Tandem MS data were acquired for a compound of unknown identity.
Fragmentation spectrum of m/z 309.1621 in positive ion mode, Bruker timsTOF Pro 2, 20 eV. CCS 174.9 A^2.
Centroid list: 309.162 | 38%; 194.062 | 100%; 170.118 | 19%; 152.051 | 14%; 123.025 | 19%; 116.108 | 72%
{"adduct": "[M+H]+", "fragments": "194.062 C10H9FNO2+; 170.118 C9H16NO2+; 116.108 C6H14NO+", "formula": "C16H21FN2O3", "rdbe": "7", "smiles": "CC1CCOCCN1C(=O)CCNC(=O)c1ccc(F)cc1"}
